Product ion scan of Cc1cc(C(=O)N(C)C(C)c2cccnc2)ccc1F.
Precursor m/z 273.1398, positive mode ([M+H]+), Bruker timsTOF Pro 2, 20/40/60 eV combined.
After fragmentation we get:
m=79.042 i=0.04 "C5H5N+" / m=80.050 i=0.18 "C5H6N+" / m=83.030 i=0.10 / m=93.058 i=0.06 / m=106.066 i=0.40 "C7H8N+" / m=108.081 i=0.18 "C7H10N+" / m=109.045 i=0.44 "C7H6F+" / m=121.076 i=0.05 "C7H9N2+" / m=137.041 i=0.48 "C8H6FO+" / m=150.072 i=0.33 "C9H9FN+" / m=255.130 i=0.06 "C16H16FN2+" / m=273.141 i=1.00 "C16H18FN2O+"
CCS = 168.9
